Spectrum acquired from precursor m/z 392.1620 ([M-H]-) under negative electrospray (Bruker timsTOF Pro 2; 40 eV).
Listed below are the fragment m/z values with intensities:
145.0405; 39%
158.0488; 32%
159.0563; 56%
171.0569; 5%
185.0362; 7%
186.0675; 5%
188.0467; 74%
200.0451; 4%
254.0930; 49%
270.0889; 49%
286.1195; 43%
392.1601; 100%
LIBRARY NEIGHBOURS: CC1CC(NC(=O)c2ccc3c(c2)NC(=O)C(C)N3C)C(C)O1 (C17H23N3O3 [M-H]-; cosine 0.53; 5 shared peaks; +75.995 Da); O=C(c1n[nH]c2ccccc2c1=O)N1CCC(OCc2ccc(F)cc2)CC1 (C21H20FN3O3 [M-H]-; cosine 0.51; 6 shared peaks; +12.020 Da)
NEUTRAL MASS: 393.1689
FORMULA: C22H23N3O4
SMILES: COc1ccccc1COC1CCN(C(=O)c2n[nH]c3ccccc3c2=O)CC1
